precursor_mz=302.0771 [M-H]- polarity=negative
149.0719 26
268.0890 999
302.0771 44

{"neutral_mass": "303.0842", "formula": "C15H14FN3OS", "precursor_ion": "C15H13FN3OS-", "rdbe": "10", "smiles": "CC(=O)Nc1ccc(NC(=S)Nc2ccc(F)cc2)cc1", "instrument": "Orbitrap ID-X", "collision_energy": "NCE 15"}
